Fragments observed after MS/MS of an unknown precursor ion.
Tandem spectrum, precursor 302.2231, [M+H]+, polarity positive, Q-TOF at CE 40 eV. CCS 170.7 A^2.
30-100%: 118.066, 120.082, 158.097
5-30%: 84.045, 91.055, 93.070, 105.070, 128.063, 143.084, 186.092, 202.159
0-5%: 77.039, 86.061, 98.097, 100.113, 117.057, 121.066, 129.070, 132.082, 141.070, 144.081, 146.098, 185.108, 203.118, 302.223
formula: C18H27N3O
rdbe: 7
groups: amide, primary amine, tertiary amine, benzene ring, piperidine
smiles: CC1CCCCN1Cc1ccccc1CNC(=O)C1(N)CC1
